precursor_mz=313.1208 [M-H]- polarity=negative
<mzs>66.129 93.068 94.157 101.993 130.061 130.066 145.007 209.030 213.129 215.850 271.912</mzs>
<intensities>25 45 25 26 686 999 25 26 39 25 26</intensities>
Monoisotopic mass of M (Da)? 314.1267
Formulas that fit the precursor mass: C11H24Cl2N4O2 (+1.4 ppm), C15H23FN2S2 (-1.9 ppm), C17H18N2O4 (+4.5 ppm), C12H24F2N2OS2 (-5.5 ppm), C14H20ClFN4O (-9.2 ppm); 47 CHNOPSFCl formulas within 10 ppm
Give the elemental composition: C17H18N2O4
How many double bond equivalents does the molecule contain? 10
Functional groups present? carboxylic acid; amide; benzene ring; pyrrolidine
Write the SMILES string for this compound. Cc1ccc(-c2ocnc2C(=O)N2CCC(C)(C(=O)O)C2)cc1
MS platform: Bruker timsTOF Pro 2
Collision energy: 60 eV
Collision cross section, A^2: 183.7
